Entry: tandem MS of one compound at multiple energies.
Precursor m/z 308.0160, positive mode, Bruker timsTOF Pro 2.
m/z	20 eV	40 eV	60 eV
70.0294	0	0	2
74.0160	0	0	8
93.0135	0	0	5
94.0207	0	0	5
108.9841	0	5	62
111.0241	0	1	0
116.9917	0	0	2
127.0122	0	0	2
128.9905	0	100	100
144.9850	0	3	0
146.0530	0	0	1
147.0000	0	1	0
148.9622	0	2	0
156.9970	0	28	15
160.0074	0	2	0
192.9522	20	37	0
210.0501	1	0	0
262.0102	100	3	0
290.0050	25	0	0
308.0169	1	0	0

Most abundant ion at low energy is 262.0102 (C10H10ClFNO2S+); at high energy it is 128.9905 (C6H3ClF+).
Which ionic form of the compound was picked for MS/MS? [M+H]+. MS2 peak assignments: 290.0050 C11H10ClFNO3S+; 262.0102 C10H10ClFNO2S+; 192.9522 C6H3ClFO2S+; 128.9905 C6H3ClF+; 108.9841 C6H2Cl+. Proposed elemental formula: C11H11ClFNO4S. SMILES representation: O=C(O)C1CCN(S(=O)(=O)c2cccc(Cl)c2F)C1.
